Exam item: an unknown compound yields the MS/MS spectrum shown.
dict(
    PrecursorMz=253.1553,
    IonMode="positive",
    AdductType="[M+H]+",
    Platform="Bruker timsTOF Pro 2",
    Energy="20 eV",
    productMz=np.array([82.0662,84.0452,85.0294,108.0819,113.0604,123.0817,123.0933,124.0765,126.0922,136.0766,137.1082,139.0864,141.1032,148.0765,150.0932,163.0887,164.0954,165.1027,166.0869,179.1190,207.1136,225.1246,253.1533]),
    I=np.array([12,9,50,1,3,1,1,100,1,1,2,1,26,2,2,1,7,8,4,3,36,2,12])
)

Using [M+H]+, the arithmetic 253.1553 - 1.0073 gives 252.1480 Da for M.
Only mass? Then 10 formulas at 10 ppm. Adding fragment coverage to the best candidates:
C10H21FN2O4 -2.0 ppm, 2%
C13H20N2O3 +2.5 ppm, 70%
C8H21ClN6O +5.9 ppm, 14%
C7H21N6O2P +6.6 ppm, 21%
We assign C13H20N2O3, which fits the MS/MS peaks best (+2.5 ppm; RDBE = 5).
Major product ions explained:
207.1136 C11H15N2O2+, loss of ethanol (C2H6O)
141.1032 C7H13N2O+, loss of C6H8O2
124.0765 C7H10NO+, loss of C6H11NO2
85.0294 C4H5O2+, loss of C9H16N2O
82.0662 C5H8N+, loss of C8H13NO3
Product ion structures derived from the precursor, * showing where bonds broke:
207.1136 *C1CC1C(=O)NCCc1c(C)noc1C
141.1032 *NCCc1c(C)noc1C
124.0765 *CCc1c(C)noc1C
85.0294 *OC1CC1C(*)=O
We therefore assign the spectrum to CCOC1CC1C(=O)NCCc1c(C)noc1C, a compound of formula C13H20N2O3.
